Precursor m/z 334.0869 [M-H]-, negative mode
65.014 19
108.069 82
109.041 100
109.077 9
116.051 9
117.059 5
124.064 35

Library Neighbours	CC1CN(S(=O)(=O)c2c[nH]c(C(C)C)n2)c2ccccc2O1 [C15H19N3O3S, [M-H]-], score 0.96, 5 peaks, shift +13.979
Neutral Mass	335.0940
Formula	C15H17N3O4S
Fragments	117.059 C8H7N-, 116.051 C8H6N-, 109.077 C6H9N2-, 108.069 C6H8N2-, 65.014 C3HN2-
Smiles	c12ccc(C(=O)O)cc1CCN2S(=O)(=O)c1c[nH]c(C(C)C)n1
Instrument	Bruker timsTOF Pro 2
Collision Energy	60 eV
Ccs	174.9
